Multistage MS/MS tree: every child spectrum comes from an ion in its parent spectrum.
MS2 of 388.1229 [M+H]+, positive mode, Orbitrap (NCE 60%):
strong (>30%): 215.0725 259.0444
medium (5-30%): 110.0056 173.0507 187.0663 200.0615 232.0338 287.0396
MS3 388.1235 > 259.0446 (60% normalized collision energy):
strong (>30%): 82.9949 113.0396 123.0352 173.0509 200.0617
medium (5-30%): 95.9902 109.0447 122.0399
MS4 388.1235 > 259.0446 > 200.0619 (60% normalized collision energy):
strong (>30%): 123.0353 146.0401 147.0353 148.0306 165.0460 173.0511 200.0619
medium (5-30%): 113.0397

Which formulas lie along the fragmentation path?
C18H19FN5O2S+ -(C6H11NO2)-> C12H8FN4S+ -(CHNS)-> C11H7FN3+
Q: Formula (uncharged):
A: C18H18FN5O2S
Q: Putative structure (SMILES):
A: O=C(CSc1nnc2ccc(-c3ccc(F)cc3)nn12)NCC1CCCO1
